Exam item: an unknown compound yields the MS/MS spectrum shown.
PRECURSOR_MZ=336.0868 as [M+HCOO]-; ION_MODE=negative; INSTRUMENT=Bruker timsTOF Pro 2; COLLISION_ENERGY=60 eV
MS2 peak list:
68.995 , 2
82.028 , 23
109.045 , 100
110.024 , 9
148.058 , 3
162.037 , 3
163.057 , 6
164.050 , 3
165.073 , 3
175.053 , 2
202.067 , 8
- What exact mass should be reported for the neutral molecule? 291.0882
- Which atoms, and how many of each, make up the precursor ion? C14H14F4NO4-
- Product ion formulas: 202.067 C12H9FNO-; 148.058 C6H8F2NO-; 110.024 C5H4NO2-; 109.045 C7H6F-; 82.028 C4H4NO-
- Which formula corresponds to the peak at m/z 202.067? C12H9FNO-
- Which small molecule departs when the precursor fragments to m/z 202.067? C2H5F3O3
- Give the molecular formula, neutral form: C13H13F4NO2
- Present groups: amide, alcohol, benzene ring, pyrrolidine, trifluoromethyl, aryl fluoride
- Tentative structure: Cc1ccc(F)cc1C(=O)N1CCC(O)(C(F)(F)F)C1
- What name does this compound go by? 1-(5-fluoro-2-methylbenzoyl)-3-(trifluoromethyl)pyrrolidin-3-ol
